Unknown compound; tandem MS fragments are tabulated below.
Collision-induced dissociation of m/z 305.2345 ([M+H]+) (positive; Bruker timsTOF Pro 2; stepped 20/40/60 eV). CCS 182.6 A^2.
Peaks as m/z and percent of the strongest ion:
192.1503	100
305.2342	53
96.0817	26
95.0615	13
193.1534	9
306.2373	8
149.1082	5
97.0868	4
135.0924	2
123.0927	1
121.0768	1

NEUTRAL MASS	304.2263
FRAGMENTS	192.1503 C11H18N3+; 96.0817 C6H10N+; 95.0615 C5H7N2+
FORMULA	C17H28N4O
SMILES	CC(C(=O)NC1CCCC1)N1CCC(c2ccnn2C)CC1
